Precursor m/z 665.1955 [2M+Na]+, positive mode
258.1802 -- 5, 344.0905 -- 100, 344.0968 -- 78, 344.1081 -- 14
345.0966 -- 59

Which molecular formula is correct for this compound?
C14H13F2N5O2
Instrument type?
Bruker timsTOF Pro 2
Energy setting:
60 eV
Collision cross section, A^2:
230.3
